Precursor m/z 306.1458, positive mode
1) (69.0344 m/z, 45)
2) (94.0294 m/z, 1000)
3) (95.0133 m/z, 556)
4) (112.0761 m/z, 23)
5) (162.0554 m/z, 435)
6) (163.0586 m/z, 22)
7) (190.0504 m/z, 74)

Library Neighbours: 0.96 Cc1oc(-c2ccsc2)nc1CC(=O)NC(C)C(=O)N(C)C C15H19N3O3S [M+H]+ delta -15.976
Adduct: [M+H]+
Formula: C15H19N3O4
Smiles: CCN(CC(=O)NC)C(=O)Cc1nc(-c2ccco2)oc1C
Instrument: Bruker timsTOF Pro 2
Collision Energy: 60 eV
Ccs: 166.7
